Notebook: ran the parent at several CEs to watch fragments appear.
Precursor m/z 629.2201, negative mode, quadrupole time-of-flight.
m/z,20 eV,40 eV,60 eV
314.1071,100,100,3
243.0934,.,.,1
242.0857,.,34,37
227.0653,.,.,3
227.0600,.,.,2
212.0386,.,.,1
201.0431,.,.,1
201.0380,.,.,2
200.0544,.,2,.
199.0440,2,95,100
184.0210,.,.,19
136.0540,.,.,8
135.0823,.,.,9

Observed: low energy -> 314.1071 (C14H20NO5S-) base peak; high energy -> 199.0440 (C9H11O3S-) base peak.
Q: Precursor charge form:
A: [2M-H]-
Q: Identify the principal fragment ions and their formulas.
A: 314.1071 C14H20NO5S-, 242.0857 C11H16NO3S-, 199.0440 C9H11O3S-
Q: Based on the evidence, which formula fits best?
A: C14H21NO5S
Q: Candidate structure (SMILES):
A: CCN(C(C)C(=O)O)S(=O)(=O)c1cc(C)c(OC)c(C)c1
